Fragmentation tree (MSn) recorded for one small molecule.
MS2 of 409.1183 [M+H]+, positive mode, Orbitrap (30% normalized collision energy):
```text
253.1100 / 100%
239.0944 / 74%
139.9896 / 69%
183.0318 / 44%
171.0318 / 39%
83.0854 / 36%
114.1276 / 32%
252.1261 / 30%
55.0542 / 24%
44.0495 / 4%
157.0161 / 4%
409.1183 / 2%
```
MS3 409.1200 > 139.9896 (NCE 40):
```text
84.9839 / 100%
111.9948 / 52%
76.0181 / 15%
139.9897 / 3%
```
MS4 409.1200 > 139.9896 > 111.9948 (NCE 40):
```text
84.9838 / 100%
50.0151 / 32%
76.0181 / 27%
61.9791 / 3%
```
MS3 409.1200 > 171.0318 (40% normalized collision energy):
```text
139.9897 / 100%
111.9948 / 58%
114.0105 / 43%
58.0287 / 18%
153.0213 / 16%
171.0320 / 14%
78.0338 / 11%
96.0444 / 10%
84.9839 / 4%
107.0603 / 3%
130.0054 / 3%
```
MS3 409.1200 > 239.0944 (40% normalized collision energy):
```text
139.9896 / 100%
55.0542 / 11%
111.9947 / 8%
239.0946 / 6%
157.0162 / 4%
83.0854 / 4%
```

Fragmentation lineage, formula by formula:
C19H23Cl2N4O2+ -(C13H20ClN3O)-> C6H3ClNO+ -(CO)-> C5H3ClN+
C19H23Cl2N4O2+ -(C12H15ClN2O)-> C7H8ClN2O+
C19H23Cl2N4O2+ -(C7H7ClN2O)-> C12H16ClN2O+
FORMULA	C19H22Cl2N4O2
SMILES	CC(C)CC(CN(C)C(=O)c1ccncc1Cl)NC(=O)c1ccncc1Cl
